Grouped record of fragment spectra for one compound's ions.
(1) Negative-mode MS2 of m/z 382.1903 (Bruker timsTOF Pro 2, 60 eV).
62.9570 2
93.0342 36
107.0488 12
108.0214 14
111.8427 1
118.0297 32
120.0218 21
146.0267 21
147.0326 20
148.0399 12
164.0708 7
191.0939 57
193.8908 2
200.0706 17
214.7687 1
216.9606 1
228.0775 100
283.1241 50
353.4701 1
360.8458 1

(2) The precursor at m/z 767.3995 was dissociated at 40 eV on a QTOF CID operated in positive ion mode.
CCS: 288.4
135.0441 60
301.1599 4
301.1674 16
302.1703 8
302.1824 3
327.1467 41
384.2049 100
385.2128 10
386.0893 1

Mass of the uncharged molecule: 383.1976 from 382.1903 as [M-H]-; 383.1961 from 767.3995 as [2M+H]+.
Identify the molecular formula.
C20H25N5O3
Major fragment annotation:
from the [2M+H]+ precursor, 384.2049 C20H26N5O3+, 327.1467 C17H19N4O3+, 301.1674 C16H21N4O2+, 135.0441 C8H7O2+
Title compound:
N-cyclopropyl-3-[4-(4-methoxybenzamido)-1H-pyrazol-3-yl]piperidine-1-carboxamide
Enter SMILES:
COc1ccc(C(=O)Nc2c[nH]nc2C2CCCN(C(=O)NC3CC3)C2)cc1
